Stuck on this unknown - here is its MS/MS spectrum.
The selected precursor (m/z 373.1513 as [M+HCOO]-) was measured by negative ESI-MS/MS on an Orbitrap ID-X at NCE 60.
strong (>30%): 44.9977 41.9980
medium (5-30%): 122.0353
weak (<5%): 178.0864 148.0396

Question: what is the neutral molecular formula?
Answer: C17H20N4O3
Question: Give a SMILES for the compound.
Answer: CC(C)Oc1ccc(C(=O)NCCNC(=O)c2cnccn2)cc1
